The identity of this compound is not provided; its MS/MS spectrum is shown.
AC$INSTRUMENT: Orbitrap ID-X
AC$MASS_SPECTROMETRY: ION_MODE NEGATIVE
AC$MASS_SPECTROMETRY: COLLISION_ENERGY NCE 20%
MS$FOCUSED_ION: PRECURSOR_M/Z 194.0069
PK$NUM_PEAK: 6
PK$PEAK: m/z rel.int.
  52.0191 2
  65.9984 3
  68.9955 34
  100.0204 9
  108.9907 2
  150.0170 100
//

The [M-H]- assignment implies a neutral mass of 194.0069 + 1.0073 = 195.0142 Da.
2 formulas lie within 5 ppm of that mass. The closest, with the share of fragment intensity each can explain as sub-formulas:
C12H5NS -0.5 ppm, 1%
C6H4F3NO3 -0.8 ppm, 100%
No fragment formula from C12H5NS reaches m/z 150.0170, yet C6H4F3NO3 explains it as C5H3F3NO-.
The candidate C6H4F3NO3 wins on explained fragment intensity; error -0.8 ppm, RDBE 4.
Interpreting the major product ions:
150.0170 C5H3F3NO-, loss of carbon dioxide (CO2)
68.9955 CF3-, loss of C5H3NO3
For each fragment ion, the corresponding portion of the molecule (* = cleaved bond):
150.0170 *c1c(C)noc1C(F)(F)F
68.9955 *C(F)(F)F
Note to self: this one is Cc1noc(C(F)(F)F)c1C(=O)O, C6H4F3NO3.
